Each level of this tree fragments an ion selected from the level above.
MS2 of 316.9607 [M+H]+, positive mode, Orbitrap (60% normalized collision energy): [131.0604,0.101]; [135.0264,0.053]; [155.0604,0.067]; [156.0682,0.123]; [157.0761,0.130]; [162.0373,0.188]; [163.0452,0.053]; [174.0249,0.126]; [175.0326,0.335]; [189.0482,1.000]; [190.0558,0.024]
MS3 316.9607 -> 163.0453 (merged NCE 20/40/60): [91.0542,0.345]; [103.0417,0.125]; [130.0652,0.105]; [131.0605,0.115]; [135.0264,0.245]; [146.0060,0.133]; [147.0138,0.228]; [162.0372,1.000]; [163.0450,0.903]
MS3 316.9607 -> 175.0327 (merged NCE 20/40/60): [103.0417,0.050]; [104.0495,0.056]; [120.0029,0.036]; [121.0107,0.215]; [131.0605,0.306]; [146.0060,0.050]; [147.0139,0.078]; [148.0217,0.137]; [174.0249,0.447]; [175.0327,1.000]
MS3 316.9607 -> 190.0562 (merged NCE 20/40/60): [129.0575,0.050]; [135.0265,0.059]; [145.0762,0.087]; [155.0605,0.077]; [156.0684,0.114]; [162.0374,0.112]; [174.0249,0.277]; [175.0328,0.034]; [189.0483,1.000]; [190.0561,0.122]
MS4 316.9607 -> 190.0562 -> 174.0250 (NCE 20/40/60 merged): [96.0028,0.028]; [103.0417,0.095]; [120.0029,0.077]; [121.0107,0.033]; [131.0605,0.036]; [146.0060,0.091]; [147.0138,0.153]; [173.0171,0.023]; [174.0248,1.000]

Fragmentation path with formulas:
C10H10IN2S+ -(CH3I)-> C9H7N2S+
C10H10IN2S+ -(I)-> C10H10N2S+ -(CH4)-> C9H6N2S+
Formula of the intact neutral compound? C10H9IN2S. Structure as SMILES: Cc1sc(C)c(-c2ccncn2)c1I.
